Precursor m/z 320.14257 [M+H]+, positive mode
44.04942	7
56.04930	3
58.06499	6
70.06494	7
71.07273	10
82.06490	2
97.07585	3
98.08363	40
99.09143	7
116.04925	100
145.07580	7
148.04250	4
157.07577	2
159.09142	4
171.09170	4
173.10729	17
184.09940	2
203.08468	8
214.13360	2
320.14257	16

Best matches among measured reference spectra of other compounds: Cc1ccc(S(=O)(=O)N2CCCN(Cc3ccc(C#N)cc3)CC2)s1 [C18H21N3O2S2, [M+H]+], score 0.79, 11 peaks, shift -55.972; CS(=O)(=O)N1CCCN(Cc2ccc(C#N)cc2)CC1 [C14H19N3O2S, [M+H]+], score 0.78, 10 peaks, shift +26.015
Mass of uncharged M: 319.1354
Best-fit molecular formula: C16H21N3O2S
Which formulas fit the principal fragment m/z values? 203.08468 C8H15N2O2S+, 173.10729 C11H13N2+, 145.07580 C9H9N2+, 116.04925 C8H6N+, 99.09143 C5H11N2+, 98.08363 C5H10N2+, 71.07273 C4H9N+, 44.04942 C2H6N+
What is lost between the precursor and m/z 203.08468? C8H7N
Which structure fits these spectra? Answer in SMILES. N#Cc1cccc(CN2CCCN(S(=O)(=O)C3CC3)CC2)c1
Instrument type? Orbitrap ID-X
CE: NCE 45%
